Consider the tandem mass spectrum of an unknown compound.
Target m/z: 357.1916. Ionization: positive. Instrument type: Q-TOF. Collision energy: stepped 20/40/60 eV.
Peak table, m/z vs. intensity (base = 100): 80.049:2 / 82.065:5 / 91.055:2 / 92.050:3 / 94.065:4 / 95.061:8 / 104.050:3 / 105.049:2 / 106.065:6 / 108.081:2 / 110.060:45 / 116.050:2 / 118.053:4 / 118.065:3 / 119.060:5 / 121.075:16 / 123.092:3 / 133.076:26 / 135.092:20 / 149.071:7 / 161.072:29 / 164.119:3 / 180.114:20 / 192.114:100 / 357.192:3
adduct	[M+H]+
formula	C19H24N4O3
smiles	Cc1ccc(OCC(=O)NCC2CC(=O)N(C)C2c2cnn(C)c2)cc1
